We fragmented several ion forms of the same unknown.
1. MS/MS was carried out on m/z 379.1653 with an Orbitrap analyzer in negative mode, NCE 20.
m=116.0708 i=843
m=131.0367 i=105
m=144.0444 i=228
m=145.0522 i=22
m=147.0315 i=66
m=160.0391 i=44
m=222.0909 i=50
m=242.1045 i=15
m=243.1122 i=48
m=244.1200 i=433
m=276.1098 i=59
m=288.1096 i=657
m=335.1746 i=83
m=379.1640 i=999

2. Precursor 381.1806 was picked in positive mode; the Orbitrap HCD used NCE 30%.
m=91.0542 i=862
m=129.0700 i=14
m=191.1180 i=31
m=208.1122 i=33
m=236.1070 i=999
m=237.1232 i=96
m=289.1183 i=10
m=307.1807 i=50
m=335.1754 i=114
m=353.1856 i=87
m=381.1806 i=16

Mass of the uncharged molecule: 380.1726 from 379.1653 as [M-H]-, 380.1733 from 381.1806 as [M+H]+.
FORMULA	C22H24N2O4
FRAGMENTS	from the [M-H]- precursor, 288.1096 C15H16N2O4-; 244.1200 C14H16N2O2-; 144.0444 C9H6NO-; 131.0367 C8H5NO-; 116.0708 C5H10NO2-
SMILES	n1(CC(=O)NC(C(=O)O)C(C)C)ccc2cc(OCc3ccccc3)ccc21
